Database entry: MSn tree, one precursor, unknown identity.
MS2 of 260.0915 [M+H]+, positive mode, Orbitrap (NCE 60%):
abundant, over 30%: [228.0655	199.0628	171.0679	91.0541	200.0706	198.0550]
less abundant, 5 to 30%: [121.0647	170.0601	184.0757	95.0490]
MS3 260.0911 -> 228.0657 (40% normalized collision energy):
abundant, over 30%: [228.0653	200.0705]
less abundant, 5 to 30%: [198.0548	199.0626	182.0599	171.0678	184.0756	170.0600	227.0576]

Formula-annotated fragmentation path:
C14H14NO4+ -(CH4O)-> C13H10NO3+
1. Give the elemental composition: C14H13NO4
2. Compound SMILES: COc1ccc(C)cc1-n1cc(C(=O)O)ccc1=O
